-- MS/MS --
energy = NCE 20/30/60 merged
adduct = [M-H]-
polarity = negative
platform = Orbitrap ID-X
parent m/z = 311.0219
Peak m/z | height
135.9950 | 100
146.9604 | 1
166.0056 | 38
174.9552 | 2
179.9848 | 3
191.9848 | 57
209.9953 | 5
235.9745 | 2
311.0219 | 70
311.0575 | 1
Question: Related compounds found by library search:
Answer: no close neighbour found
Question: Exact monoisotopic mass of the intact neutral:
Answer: 312.0302
Question: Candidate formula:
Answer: C16H9ClN2O3
Question: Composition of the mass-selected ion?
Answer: C16H8ClN2O3-
Question: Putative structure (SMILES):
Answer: O=c1[nH]c2c(oc3ccc(Cl)cc32)c(=O)n1-c1ccccc1
